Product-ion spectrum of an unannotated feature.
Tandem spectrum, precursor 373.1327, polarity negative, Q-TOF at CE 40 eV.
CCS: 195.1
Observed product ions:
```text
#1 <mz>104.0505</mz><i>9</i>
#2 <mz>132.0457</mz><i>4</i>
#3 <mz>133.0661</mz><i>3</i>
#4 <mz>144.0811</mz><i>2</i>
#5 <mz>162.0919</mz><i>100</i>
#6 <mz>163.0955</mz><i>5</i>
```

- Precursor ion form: [M-H]-
- So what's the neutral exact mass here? 374.1397
- Fragmentation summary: 162.0919 C10H12NO-, 132.0457 C8H6NO-, 104.0505 C7H6N-
- From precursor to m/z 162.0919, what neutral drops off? C10H10ClNO2
- Give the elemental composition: C20H23ClN2O3
- How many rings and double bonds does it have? 10
- Functional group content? amide, methoxy, benzene ring, aryl chloride
- Can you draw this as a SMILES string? CCC(=O)NC(C(=O)NCC(OC)c1ccc(Cl)cc1)c1ccccc1
